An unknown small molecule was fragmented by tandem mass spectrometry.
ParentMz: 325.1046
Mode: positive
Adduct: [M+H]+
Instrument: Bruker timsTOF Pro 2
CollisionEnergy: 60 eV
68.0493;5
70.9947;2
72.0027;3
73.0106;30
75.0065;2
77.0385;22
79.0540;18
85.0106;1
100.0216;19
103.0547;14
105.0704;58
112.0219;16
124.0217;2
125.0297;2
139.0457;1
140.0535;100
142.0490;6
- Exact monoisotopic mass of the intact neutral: 324.0966
- Parent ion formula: C15H21N2O2S2+
- Dominant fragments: 140.0535 C7H10NS+; 105.0704 C8H9+; 103.0547 C8H7+; 100.0216 C4H6NS+; 79.0540 C6H7+; 77.0385 C6H5+
- Annotation, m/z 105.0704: C8H9+
- what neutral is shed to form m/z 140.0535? C8H11NO2S
- Motif-indicating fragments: 77.0385 = phenyl
- Formula: C15H20N2O2S2
- How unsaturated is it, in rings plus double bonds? 7
- Functional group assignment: sulfonamide; benzene ring; thiazole
- Structure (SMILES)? Cc1cccc(CS(=O)(=O)NC(C)(C)c2nc(C)cs2)c1
